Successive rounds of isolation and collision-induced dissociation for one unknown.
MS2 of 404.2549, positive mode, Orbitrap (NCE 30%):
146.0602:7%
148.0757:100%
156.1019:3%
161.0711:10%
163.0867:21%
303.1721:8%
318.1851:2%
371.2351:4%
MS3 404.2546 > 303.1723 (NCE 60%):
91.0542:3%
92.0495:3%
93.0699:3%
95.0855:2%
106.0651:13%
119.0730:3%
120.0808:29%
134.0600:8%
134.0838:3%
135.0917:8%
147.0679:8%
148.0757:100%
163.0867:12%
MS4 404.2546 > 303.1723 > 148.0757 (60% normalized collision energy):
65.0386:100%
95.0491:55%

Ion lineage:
C22H34N3O4+ -(C5H11NO)-> C17H23N2O3+ -(C8H13NO2)-> C9H10NO+
Adduct	[M+H]+
Formula	C22H33N3O4
Smiles	O=C(CCc1ccc(CNC(C(=O)OC2CCCC2)C2CCCCC2)cn1)NO
Name	HDAC-IN-3
